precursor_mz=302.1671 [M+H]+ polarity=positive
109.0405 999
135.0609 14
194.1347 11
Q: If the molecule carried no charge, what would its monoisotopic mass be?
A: 301.1590
Q: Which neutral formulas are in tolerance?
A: C17H20FN3O (+2.6 ppm), C9H24FN5O3S (+4.8 ppm), C12H20F5N3 (+6.9 ppm); 20 CHNOPSFCl formulas within 10 ppm
Q: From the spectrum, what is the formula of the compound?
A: C17H20FN3O
Q: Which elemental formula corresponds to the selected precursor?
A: C17H21FN3O+
Q: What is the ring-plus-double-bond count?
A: 9
Q: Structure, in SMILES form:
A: C1CC(Cc2cccc(F)c2)CCN1C(=O)c1cc(C)n[nH]1
Q: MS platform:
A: Bruker timsTOF Pro 2
Q: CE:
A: 60 eV
Q: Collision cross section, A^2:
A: 175.4
